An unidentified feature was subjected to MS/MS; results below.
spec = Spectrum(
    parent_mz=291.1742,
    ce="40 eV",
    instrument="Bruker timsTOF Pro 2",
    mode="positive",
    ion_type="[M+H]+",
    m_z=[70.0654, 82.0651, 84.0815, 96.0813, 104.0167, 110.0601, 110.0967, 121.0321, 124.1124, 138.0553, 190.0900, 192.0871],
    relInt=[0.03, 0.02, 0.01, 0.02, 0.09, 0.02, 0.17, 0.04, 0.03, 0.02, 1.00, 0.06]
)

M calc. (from [M+H]+): 291.1742 - 1.0073 = 290.1669 Da
The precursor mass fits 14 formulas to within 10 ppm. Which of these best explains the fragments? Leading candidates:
C11H20F2N6O +0.9 ppm, 88%
C13H26N2O3S +1.8 ppm, 94%
C14H19FN6 +4.8 ppm, 20%
We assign C13H26N2O3S, which fits the MS/MS peaks best (+1.8 ppm; RDBE = 2).
Product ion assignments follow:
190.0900 C8H16NO2S+, loss of C5H11NO
121.0321 C4H9O2S+, loss of C9H18N2O
110.0967 C7H12N+, loss of C6H15NO3S
104.0167 C3H6NOS+, loss of C10H21NO2
Compound: CCC(C)NC(=O)C(C)N1CCC(C)S(=O)(=O)CC1; Formula: C13H26N2O3S
